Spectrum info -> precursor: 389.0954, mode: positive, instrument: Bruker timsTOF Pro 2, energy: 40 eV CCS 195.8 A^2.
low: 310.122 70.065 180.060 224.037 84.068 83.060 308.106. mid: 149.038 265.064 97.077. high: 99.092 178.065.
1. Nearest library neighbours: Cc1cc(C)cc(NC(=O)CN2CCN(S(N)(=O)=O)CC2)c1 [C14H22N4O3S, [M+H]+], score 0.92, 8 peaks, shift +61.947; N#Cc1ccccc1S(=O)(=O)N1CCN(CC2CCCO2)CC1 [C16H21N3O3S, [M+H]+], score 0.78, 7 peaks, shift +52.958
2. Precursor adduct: [M+H]+
3. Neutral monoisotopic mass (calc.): 388.0875
4. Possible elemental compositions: C22H16N2O3S (-0.1 ppm), C14H20N4O5S2 (+1.6 ppm), C19H26Cl2S2 (+7.3 ppm), C11H21F4O8P (-7.5 ppm), C13H19ClF2N2O7 (+8.3 ppm); 183 CHNOPSFCl formulas within 10 ppm
5. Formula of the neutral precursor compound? C14H20N4O5S2
6. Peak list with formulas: 149.038 C4H9N2O2S+; 99.092 C5H11N2+; 97.077 C5H9N2+
7. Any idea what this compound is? 4-{[5-(ethanesulfonyl)-1,3-benzoxazol-2-yl]methyl}piperazine-1-sulfonamide
8. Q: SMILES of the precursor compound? CCS(=O)(=O)c1ccc2oc(CN3CCN(S(N)(=O)=O)CC3)nc2c1
